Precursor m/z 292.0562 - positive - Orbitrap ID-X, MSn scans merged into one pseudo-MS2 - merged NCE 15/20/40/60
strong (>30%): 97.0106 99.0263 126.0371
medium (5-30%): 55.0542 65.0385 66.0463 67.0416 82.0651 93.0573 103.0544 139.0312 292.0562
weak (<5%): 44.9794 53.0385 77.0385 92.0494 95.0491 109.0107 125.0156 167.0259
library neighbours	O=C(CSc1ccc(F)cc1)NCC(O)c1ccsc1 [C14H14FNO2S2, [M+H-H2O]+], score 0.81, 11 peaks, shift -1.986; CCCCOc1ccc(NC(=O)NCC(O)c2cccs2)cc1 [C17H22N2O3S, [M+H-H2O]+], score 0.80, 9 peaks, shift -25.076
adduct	[M+H-H2O]+
candidate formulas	C8H16ClN7S2 (-0.7 ppm), C6H18ClFN5O2PS (+1.1 ppm), C15H16ClNO2S (+1.5 ppm), C7H11F4N3O6 (+3.5 ppm), C11H14F3N3S2 (+4.4 ppm); 29 CHNOPSFCl formulas within 5 ppm
formula	C15H16ClNO2S
fragments	126.0371 C6H8NS+; 99.0263 C5H7S+; 97.0106 C5H5S+
diagnostic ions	125.0156 = chlorobenzyl, 77.0385 = phenyl
rdbe	8
smiles	c1ccsc1C(O)CNC(=O)CCc1cccc(Cl)c1
